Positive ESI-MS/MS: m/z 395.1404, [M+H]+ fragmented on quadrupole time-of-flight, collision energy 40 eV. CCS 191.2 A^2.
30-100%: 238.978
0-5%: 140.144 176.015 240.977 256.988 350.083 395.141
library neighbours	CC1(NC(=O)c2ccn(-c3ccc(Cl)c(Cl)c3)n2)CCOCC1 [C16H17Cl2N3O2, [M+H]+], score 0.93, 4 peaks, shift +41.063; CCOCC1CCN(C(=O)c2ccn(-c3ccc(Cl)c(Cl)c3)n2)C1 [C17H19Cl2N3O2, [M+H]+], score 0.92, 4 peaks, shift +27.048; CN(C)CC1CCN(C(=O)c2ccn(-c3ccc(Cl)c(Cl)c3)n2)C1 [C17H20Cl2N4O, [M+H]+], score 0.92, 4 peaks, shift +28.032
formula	C19H24Cl2N4O
fragments	350.083 C17H18Cl2N3O+, 238.978 C10H5Cl2N2O+
groups	amide; tertiary amine; benzene ring; piperidine; pyrazole; aryl chloride
smiles	CN(C)CCC1CCN(C(=O)c2ccn(-c3ccc(Cl)c(Cl)c3)n2)CC1
